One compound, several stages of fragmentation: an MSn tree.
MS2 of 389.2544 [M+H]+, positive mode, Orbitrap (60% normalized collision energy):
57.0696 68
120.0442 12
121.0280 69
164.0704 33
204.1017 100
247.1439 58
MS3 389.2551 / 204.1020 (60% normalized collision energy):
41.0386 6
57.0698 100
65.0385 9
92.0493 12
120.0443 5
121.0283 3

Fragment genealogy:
C21H33N4O3+, minus C9H19N3O gives C12H14NO2+
{"formula": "C21H32N4O3", "smiles": "CC(C)(C)C(=O)Nc1ccc(C(=O)NCCNC(=O)NC2CCCCC2)cc1", "name": "N-(2-(3-cyclohexylureido)ethyl)-4-pivalamidobenzamide"}
